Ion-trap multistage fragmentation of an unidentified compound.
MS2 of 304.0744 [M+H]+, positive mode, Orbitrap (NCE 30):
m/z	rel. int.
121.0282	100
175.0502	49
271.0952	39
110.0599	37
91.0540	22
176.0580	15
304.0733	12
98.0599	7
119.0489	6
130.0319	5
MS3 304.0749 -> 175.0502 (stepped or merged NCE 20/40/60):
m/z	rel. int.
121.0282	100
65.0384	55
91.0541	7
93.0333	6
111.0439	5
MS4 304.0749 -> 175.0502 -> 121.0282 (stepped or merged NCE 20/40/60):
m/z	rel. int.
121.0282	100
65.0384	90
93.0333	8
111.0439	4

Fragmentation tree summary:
C14H14N3O3S+ -(C5H7NOS)-> C9H7N2O2+ -(C2H2N2)-> C7H5O2+
Formula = C14H13N3O3S
Smiles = N1=C(CSc2nc(C)c(C)o2)Oc2ccccc2C(=O)N1
Name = 2-{[(4,5-dimethyl-1,3-oxazol-2-yl)sulfanyl]methyl}-1,3,4-benzoxadiazepin-5-ol
